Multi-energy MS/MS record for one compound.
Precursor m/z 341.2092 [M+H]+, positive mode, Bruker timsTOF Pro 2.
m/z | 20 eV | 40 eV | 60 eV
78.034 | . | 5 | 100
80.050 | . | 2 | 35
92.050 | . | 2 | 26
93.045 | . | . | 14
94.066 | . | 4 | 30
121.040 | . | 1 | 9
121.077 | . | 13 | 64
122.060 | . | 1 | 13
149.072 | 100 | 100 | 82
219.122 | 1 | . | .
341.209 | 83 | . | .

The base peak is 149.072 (C8H9N2O+) when the collision energy is low and 78.034 (C5H4N+) when it is high.
{"fragments": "149.072 C8H9N2O+, 121.077 C7H9N2+, 94.066 C6H8N+, 93.045 C5H5N2+, 92.050 C6H6N+, 80.050 C5H6N+, 78.034 C5H4N+", "formula": "C18H24N6O", "smiles": "Cc1ccc(NC2CCN(C(=O)c3cccnc3N(C)C)CC2)nn1"}
